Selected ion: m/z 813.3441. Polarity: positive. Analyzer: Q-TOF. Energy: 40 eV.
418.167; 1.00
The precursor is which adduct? [2M+Na]+. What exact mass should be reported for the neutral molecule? 395.1769. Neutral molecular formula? C18H23F2N5O3.
